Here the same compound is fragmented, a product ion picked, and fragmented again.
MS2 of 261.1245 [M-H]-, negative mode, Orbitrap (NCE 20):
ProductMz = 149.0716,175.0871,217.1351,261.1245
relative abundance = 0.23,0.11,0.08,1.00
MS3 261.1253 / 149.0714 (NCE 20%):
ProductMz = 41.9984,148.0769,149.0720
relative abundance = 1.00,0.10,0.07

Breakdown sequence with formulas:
C14H17N2O3-, minus C6H8O2 gives C8H9N2O-
1. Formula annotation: C14H18N2O3
2. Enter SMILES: c1(C(=O)NC2CC(CC(=O)O)C2)cc(C)cc(C)n1
